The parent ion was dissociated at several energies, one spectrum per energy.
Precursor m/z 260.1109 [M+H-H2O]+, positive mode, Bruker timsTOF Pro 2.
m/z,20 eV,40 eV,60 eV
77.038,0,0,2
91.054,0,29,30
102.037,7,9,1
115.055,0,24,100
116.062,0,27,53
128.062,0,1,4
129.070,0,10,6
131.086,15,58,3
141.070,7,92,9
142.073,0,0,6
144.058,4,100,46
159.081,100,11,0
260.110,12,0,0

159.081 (C11H11O+) dominates at low energy and 115.055 (C9H7+) at high energy.
Fragments: 159.081 C11H11O+; 144.058 C10H8O+; 141.070 C11H9+; 131.086 C10H11+; 116.062 C9H8+; 115.055 C9H7+; 91.054 C7H7+
Formula: C15H19NO2S
Smiles: Cc1ccccc1C1CC1C(=O)NC1CCS(=O)C1
